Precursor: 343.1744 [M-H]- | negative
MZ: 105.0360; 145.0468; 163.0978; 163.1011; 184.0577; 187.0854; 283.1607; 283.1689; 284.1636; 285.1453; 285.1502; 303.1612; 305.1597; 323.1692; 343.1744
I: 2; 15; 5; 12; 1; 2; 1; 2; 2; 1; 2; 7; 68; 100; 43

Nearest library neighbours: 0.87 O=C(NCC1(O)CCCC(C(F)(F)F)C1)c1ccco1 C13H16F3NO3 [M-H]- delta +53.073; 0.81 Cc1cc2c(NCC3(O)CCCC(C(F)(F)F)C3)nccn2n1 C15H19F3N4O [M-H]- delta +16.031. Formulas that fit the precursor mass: C18H29FO3S (-1.4 ppm), C16H23F3N4O (-2.1 ppm), C13H24F4N4O2 (-5.4 ppm); 47 CHNOPSFCl formulas within 10 ppm. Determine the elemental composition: C16H23F3N4O. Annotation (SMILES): OC1(CNc2cc(N3CCCC3)ncn2)CCCC(C(F)(F)F)C1. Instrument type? Bruker timsTOF Pro 2. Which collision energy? stepped 20/40/60 eV. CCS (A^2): 184.7.
